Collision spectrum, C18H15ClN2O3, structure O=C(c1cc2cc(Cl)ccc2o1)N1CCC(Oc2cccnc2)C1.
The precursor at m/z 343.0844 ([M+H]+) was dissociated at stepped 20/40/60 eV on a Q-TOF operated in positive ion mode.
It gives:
343.085 90
248.048 25
178.990 85
123.000 31
96.045 100
